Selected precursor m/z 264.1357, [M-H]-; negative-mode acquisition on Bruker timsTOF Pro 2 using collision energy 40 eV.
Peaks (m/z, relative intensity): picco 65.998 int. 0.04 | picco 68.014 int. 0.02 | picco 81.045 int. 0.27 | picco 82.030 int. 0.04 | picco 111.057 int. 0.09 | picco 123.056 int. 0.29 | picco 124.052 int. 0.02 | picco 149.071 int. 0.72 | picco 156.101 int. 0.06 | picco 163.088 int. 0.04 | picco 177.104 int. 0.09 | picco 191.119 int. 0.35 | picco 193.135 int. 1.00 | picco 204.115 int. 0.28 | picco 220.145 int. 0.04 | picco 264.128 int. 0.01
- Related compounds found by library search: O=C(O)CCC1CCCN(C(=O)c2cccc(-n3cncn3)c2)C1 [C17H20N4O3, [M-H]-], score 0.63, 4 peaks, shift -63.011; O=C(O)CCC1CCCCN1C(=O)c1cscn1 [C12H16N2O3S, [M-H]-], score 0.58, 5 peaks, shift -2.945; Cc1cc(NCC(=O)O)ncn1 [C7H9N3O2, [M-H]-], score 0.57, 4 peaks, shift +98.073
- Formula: C13H19N3O3
- Which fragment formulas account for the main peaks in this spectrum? 204.115 C11H14N3O-, 191.119 C11H15N2O-, 177.104 C10H13N2O-, 149.071 C8H9N2O-, 123.056 C6H7N2O-, 111.057 C5H7N2O-, 82.030 C4H4NO-, 81.045 C4H5N2-
- Which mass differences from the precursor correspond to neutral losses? C2H4O2 (acetic acid) to 204.115
- Chemical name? 3-[1-(1-methyl-1H-pyrazole-4-carbonyl)piperidin-3-yl]propanoic acid
- SMILES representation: C1CC(CCC(=O)O)CN(C(=O)c2cnn(C)c2)C1
